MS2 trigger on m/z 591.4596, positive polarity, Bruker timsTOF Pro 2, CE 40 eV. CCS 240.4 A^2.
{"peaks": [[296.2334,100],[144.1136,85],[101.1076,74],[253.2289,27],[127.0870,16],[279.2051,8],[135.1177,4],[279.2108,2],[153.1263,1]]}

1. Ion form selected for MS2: [2M+H]+
2. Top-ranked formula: C16H29N3O2
3. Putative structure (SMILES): O=C(N)N1CCCN(C(=O)CC(C)C2CCCCC2)CC1
